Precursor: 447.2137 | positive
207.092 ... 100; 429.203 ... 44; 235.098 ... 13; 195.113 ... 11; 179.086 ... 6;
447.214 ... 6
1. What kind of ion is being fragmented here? [M+H]+
2. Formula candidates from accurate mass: C22H28F2N6S (0.0 ppm), C24H26N6O3 (-0.5 ppm), C17H31N6O6P (+4.8 ppm); 85 CHNOPSFCl formulas within 5 ppm
3. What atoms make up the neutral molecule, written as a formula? C24H26N6O3
4. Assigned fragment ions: 429.203 C24H25N6O2+, 235.098 C14H11N4+, 207.092 C14H11N2+, 195.113 C10H15N2O2+
5. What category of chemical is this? Benzenoids > Benzene and substituted derivatives > Biphenyls and derivatives
6. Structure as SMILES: CCCc1nc(C(C)(C)O)c(C(=O)O)n1Cc1ccc(-c2ccccc2-c2nn[nH]n2)cc1
7. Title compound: Olmesartan
8. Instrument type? Orbitrap ID-X
9. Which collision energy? NCE 15
